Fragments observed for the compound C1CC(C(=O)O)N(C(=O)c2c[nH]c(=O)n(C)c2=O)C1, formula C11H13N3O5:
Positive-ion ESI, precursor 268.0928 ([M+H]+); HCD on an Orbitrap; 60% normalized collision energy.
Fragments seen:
68.997	0.217 C3HO2+
70.065	1.000 C4H8N+
114.018	0.037 C4H4NO3+
116.070	0.086 C5H10NO2+
171.040	0.062
